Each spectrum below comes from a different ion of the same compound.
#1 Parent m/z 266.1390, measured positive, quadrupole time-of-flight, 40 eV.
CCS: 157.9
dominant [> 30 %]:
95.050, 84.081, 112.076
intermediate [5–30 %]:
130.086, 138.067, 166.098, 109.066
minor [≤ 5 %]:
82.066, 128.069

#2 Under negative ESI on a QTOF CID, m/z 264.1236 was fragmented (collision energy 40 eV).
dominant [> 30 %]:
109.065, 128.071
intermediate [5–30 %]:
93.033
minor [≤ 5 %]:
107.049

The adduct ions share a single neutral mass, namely 265.1317 from 266.1390 as [M+H]+; 265.1309 from 264.1236 as [M-H]-.
- Which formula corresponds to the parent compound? C14H19NO4
- Exercise: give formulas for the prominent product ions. from the [M+H]+ precursor, 138.067 C8H10O2+, 130.086 C6H12NO2+, 112.076 C6H10NO+, 95.050 C6H7O+, 84.081 C5H10N+
- Elucidated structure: Cc1ccc(CCC(=O)N2CCCC(C(=O)O)C2)o1
